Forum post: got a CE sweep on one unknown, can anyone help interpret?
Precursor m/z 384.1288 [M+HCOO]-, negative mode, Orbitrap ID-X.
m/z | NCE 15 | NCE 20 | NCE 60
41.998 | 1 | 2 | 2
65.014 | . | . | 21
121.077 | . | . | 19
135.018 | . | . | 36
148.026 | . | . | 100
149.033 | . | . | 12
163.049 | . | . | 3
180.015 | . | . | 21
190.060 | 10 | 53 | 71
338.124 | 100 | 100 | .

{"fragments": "338.124 C15H15F3N5O-, 190.060 C7H7F3N3-, 149.033 C5H4F3N2-, 135.018 C4H2F3N2-, 121.077 C7H9N2-, 65.014 C3HN2-", "formula": "C15H16F3N5O", "smiles": "Cc1cc(NC(=O)N2CCn3nc(C(F)(F)F)cc3C2)cc(C)n1"}
